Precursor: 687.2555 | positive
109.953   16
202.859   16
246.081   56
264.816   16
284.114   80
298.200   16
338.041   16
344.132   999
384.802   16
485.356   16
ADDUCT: [2M+H]+
FORMULA: C14H16F3N5O2
FRAGMENTS: 344.132 C14H17F3N5O2+
INSTRUMENT: Bruker timsTOF Pro 2
COLLISION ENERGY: 20/40/60 eV combined
CCS: 226.7
